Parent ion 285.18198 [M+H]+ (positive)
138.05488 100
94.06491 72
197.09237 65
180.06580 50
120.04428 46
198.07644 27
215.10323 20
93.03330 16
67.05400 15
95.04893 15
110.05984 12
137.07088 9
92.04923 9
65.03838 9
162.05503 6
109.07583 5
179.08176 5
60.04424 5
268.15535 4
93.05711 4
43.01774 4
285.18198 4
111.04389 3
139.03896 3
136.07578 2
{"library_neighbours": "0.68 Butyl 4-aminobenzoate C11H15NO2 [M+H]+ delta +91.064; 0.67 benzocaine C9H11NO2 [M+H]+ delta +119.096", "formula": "C14H24N2O4", "class": "Organic acids and derivatives > Carboxylic acids and derivatives > Amino acids, peptides, and analogues", "smiles": "CCC(CC)OC1C=C(C(=O)O)CC(N)C1NC(C)=O", "name": "Oseltamivir acid", "instrument": "Orbitrap ID-X", "collision_energy": "merged NCE 15/20/60"}
